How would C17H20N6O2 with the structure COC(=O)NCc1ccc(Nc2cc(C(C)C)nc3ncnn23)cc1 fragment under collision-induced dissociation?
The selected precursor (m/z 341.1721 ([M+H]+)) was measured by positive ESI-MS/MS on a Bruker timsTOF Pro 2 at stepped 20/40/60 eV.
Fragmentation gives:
strong (>30%): 266.140 [C15H16N5+] 309.146 [C16H17N6O+] 341.172 [C17H21N6O2+]
medium (5-30%): 95.035 137.083 151.098 250.109 [C14H12N5+] 251.116 254.140 [C14H16N5+] 293.115 [C15H13N6O+]
weak (<5%): 97.051 294.121
